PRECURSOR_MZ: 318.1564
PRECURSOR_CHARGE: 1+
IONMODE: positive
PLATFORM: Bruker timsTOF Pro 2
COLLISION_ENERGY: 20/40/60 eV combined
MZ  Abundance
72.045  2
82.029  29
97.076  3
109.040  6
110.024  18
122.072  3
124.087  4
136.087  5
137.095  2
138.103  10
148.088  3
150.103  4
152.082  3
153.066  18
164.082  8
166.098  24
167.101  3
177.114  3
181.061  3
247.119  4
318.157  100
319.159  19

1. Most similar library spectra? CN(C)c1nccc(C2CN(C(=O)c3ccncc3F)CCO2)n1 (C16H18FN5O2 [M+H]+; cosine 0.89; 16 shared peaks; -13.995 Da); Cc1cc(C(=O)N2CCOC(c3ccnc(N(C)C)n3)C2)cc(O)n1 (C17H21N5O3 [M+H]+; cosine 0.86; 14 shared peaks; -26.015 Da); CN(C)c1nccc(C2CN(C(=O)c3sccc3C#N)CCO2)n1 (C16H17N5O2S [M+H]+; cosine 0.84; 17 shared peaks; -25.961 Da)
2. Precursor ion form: [M+H]+
3. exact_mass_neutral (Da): 317.1488
4. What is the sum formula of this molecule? C15H19N5O3
5. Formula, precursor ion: C15H20N5O3+
6. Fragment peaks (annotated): 166.098 C8H12N3O+; 164.082 C8H10N3O+; 153.066 C7H9N2O2+; 138.103 C7H12N3+; 136.087 C7H10N3+; 110.024 C5H4NO2+; 109.040 C5H5N2O+; 82.029 C4H4NO+
7. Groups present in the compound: amide; morpholine; pyrimidine
8. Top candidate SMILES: Cc1cc(C(=O)N2CCOC(c3ccnc(N(C)C)n3)C2)on1
